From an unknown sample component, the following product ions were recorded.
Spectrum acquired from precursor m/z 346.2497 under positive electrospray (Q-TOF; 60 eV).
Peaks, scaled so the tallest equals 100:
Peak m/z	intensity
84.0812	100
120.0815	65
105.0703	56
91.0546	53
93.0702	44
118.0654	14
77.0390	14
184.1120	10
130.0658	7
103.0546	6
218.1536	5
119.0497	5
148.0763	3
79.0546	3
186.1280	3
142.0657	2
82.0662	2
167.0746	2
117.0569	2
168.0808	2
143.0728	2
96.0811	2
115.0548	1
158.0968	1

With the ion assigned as [M+H]+, the free molecule has mass 346.2497 - 1.0073 = 345.2424.
Of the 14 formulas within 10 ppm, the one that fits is C20H31N3O2 (+2.3 ppm, RDBE 7).
Sub-formulas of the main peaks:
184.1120 C13H14N+, loss of C7H18N2O2
130.0658 C9H8N+, loss of C11H24N2O2
120.0815 C8H10N+, loss of C12H22N2O2
118.0654 C8H8N+, loss of C12H24N2O2
105.0703 C8H9+, loss of C12H23N3O2
93.0702 C7H9+, loss of C13H23N3O2
91.0546 C7H7+, loss of C13H25N3O2; benzyl/tropylium
84.0812 C5H10N+, loss of C15H22N2O2; tetrahydropyridinium (piperidine type)
77.0390 C6H5+, loss of C14H27N3O2; phenyl
Candidate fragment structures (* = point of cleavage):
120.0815 *Cc1ccccc1CN*
118.0654 *Cc1ccccc1CN*
105.0703 *Cc1ccccc1C*
84.0812 *C1CCCCN1
Structure: C1CCCNC1C(=O)NCc1ccccc1CN1CC(C)OC(C)C1 (C20H31N3O2).
